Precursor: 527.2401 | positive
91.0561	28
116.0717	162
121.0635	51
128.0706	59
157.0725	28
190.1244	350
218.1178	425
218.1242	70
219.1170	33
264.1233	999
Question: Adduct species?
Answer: [2M+H]+
Question: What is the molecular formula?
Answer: C14H17NO4
Question: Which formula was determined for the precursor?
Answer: C28H35N2O8+
Question: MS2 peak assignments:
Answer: 264.1233 C14H18NO4+, 218.1178 C13H16NO2+, 190.1244 C12H16NO+
Question: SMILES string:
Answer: c1cc(C)cc(OCC(=O)N2CCCC2C(=O)O)c1
Question: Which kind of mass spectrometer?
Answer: Bruker timsTOF Pro 2
Question: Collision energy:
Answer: 40 eV
Question: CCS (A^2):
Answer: 219.9
